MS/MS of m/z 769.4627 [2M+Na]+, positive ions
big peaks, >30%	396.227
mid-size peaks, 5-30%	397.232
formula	C21H31N3O3
fragments	396.227 C21H31N3NaO3+
instrument	Bruker timsTOF Pro 2
collision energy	20 eV
ccs	276.9
